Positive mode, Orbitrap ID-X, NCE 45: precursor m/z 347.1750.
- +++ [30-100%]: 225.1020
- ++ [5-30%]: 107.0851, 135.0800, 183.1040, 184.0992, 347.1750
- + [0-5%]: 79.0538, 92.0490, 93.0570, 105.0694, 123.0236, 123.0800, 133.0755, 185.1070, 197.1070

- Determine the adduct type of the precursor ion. [M+H]+
- Top-ranked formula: C22H22N2O2
- So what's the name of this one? 2-(3,4-dimethylphenoxy)-N-[4-(pyridin-4-ylmethyl)phenyl]acetamide
- Structure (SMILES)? Cc1ccc(OCC(=O)Nc2ccc(Cc3ccncc3)cc2)cc1C
